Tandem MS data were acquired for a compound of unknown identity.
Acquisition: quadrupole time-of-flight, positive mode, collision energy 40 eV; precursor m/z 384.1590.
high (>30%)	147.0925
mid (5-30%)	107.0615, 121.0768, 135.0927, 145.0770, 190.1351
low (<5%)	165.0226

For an [M+H]+ ion, the uncharged species has mass 384.1590 - 1.0073 = 383.1517 Da.
Formula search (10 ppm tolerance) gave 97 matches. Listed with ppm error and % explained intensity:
C15H19F2N7O3 -0.1 ppm, 100%
C13H21F4N7S +0.5 ppm, 100%
C17H25N3O5S +0.6 ppm, 100%
C20H22ClN5O +1.1 ppm, 100%
C19H22N5O2P +1.6 ppm, 100%
Both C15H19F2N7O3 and C20H22ClN5O rationalize the MS/MS pattern to the same extent, and the correct formula is C20H22ClN5O (+1.1 ppm, RDBE 12).
Fragment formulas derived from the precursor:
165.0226 C8H6ClN2+, loss of C12H17N3O
147.0925 C9H11N2+, loss of C11H12ClN3O
121.0768 C7H9N2+, loss of C13H14ClN3O
Best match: Clc1ccc(-c2noc(CCN3CCCN(c4ccccn4)CC3)n2)cc1 [C20H22ClN5O]
